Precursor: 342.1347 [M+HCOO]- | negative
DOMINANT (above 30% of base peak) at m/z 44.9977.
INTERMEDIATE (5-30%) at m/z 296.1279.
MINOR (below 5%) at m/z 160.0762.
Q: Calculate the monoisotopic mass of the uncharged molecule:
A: 297.1365
Q: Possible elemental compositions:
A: C18H19NO3 (0.0 ppm), C13H20ClN5O (+2.9 ppm), C13H28ClNS2 (+4.5 ppm); 15 CHNOPSFCl formulas within 5 ppm
Q: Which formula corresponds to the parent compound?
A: C18H19NO3
Q: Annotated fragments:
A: 296.1279 C18H18NO3-, 160.0762 C10H10NO-
Q: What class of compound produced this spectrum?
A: Phenylpropanoids and polyketides > Cinnamic acids and derivatives > Cinnamic acid amides
Q: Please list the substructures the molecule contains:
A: amide; alcohol; methoxy; benzene ring
Q: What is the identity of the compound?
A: (-)-aegeline
Q: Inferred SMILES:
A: COc1ccc(C(O)CNC(=O)C=Cc2ccccc2)cc1
Q: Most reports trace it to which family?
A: Rutaceae
Q: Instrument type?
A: Orbitrap ID-X
Q: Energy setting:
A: NCE 20%
